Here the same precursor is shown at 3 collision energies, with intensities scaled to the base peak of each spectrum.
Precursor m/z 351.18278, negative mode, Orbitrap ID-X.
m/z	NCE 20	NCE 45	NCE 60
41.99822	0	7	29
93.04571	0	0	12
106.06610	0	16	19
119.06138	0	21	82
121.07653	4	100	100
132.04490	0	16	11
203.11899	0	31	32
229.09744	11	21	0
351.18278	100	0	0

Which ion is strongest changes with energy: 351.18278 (C20H23N4O2-) at the low end, 121.07653 (C7H9N2-) at the high end.
1. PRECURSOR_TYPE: [M-H]-
2. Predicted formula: C20H24N4O2
3. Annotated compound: N-{5-[(cyclopropylmethyl)carbamoyl]-2-methylphenyl}-4H,5H,6H,7H-pyrazolo[1,5-a]pyridine-3-carboxamide
4. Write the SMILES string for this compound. Cc1ccc(C(=O)NCC2CC2)cc1NC(=O)c1cnn2c1CCCC2
